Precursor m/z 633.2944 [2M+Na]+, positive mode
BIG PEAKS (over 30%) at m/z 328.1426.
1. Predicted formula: C19H19N3O
2. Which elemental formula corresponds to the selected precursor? C38H38N6NaO2+
3. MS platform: Bruker timsTOF Pro 2
4. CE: 20 eV
5. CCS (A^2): 252.6
